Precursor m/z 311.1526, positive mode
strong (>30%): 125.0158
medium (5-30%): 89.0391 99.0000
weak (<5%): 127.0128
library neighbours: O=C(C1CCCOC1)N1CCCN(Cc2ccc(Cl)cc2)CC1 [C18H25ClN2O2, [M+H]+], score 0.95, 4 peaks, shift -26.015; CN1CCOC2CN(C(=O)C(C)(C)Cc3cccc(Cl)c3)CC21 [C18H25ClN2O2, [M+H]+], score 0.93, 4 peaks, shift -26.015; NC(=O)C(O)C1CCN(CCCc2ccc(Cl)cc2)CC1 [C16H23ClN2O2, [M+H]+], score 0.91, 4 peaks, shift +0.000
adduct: [M+H]+
neutral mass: 310.1448
candidate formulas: C13H26O6S (+1.0 ppm), C16H23ClN2O2 (+1.7 ppm), C12H21F3N4S (+4.6 ppm); 32 CHNOPSFCl formulas within 10 ppm
formula: C16H23ClN2O2
fragments: 125.0158 C7H6Cl+; 89.0391 C7H5+
diagnostic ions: 125.0158 = chlorobenzyl
rdbe: 6
smiles: CCN(Cc1cccc(Cl)c1)C(=O)NCC1(CC)COC1
instrument: Bruker timsTOF Pro 2
collision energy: 60 eV
ccs: 171.4
